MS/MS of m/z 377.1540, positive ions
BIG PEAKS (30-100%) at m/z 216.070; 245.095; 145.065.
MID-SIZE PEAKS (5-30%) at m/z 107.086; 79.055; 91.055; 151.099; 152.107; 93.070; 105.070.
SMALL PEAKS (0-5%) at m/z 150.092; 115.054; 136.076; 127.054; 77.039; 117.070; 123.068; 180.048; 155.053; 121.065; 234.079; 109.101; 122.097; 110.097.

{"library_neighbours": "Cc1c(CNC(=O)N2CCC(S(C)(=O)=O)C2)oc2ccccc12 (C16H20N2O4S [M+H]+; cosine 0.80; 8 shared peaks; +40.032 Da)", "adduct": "[M+H]+", "formula": "C19H24N2O4S", "precursor_ion": "C19H25N2O4S+", "fragments": "245.095 C10H17N2O3S+; 216.070 C9H14NO3S+; 145.065 C10H9O+; 107.086 C8H11+; 79.055 C6H7+", "smiles": "Cc1c(CNC(=O)N2CCCC3(CCS(=O)(=O)C3)C2)oc2ccccc12", "instrument": "Bruker timsTOF Pro 2", "collision_energy": "20/40/60 eV combined", "ccs": "263.8"}
